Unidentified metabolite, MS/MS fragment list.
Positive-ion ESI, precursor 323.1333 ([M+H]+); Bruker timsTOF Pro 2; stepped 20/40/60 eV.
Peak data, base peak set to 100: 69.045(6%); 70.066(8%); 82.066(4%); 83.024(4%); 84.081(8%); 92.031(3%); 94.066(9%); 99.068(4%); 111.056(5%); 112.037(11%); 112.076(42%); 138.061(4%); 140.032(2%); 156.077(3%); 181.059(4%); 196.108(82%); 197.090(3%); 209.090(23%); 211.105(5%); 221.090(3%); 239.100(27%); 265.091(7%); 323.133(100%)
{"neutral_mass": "322.1253", "precursor_ion": "C12H18F3N4O3+", "fragments": "239.100 C9H14F3N2O2+; 196.108 C9H14N3O2+; 112.076 C6H10NO+", "formula": "C12H17F3N4O3", "rdbe": "5", "groups": "amide, tertiary amine, morpholine, trifluoromethyl", "smiles": "n1c(C)noc1C1CN(CC(=O)NCC(F)(F)F)CC(C)O1"}
